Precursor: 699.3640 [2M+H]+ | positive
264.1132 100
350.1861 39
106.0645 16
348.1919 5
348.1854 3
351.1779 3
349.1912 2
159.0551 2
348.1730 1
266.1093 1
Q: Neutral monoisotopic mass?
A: 349.1790
Q: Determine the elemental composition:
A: C21H23N3O2
Q: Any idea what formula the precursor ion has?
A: C42H47N6O4+
Q: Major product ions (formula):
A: 350.1861 C21H24N3O2+, 264.1132 C16H14N3O+, 106.0645 C7H8N+
Q: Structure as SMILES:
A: O=C(Cc1c[nH]c2ncccc12)Nc1ccc(COC2CCCC2)cc1
Q: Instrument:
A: Bruker timsTOF Pro 2
Q: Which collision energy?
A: 40 eV
Q: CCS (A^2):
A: 273.9
